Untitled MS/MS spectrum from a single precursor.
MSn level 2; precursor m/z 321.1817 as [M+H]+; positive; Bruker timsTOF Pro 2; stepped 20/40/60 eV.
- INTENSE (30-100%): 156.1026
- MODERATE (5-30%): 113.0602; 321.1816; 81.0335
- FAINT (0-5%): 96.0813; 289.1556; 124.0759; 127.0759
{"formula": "C17H24N2O4", "smiles": "c1cc(C)cc(NC(=O)CN2CCC(C(=O)OC)CC2)c1OC"}
